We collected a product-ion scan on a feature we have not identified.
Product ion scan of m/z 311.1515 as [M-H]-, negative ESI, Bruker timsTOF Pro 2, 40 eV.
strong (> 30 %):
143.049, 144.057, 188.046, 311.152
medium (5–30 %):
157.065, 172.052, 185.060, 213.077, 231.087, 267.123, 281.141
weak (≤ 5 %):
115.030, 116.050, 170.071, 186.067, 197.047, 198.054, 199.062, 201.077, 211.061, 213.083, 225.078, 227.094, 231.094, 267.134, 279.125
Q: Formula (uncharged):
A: C17H20N4O2
Q: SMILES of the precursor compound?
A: O=C(c1cccc(-c2ncn[nH]2)c1)N1CCOC2(CCCC2)C1
